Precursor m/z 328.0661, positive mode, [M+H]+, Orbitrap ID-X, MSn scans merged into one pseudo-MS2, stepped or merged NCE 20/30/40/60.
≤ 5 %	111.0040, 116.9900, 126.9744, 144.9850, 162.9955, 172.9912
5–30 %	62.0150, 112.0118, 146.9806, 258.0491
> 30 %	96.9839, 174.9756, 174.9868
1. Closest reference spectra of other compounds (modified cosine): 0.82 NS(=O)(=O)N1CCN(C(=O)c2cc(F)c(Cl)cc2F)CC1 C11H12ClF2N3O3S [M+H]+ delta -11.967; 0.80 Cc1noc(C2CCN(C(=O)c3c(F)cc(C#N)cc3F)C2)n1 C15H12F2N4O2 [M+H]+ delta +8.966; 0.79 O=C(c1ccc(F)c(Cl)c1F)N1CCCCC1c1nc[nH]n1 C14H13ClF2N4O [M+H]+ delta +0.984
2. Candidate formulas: C11H15F2NO6S (0.0 ppm), C14H12ClF2N3O2 (+0.7 ppm), C9H18ClN5O2S2 (-0.7 ppm), C15H16ClFNO2P (-0.9 ppm), C13H12F2N3O3P (+1.2 ppm); 39 CHNOPSFCl formulas within 5 ppm
3. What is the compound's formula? C14H12ClF2N3O2
4. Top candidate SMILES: O=C(c1cc(F)c(Cl)cc1F)N1CCCCC1c1ncon1
